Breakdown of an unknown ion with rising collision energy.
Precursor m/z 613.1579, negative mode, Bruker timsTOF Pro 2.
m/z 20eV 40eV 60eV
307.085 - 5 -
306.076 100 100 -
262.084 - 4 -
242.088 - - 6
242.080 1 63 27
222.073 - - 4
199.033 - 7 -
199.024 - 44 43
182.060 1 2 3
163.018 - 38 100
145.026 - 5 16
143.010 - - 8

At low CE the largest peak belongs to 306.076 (C13H12F4NO3-); by high CE, 163.018 (C7H3F4-) is largest.
1. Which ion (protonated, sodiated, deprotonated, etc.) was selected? [2M-H]-
2. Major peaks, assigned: 306.076 C13H12F4NO3-; 242.080 C12H11F3NO-; 163.018 C7H3F4-
3. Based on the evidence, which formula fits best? C13H13F4NO3
4. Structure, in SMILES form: CC(C)C(NC(=O)c1cccc(C(F)(F)F)c1F)C(=O)O
5. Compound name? (2S)-2-{[2-fluoro-3-(trifluoromethyl)phenyl]formamido}-3-methylbutanoic acid
